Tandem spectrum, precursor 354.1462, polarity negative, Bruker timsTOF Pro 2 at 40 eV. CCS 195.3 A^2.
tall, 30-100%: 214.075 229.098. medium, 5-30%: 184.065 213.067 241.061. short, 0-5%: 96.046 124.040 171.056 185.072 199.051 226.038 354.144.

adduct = [M-H]-
neutral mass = 355.1532
formula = C19H21N3O4
smiles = c1c(OC)cc(OC)cc1-c1cccc(NC(=O)C2CCNC(=O)C2)n1
name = N-[6-(3,5-dimethoxyphenyl)pyridin-2-yl]-2-oxopiperidine-4-carboxamide
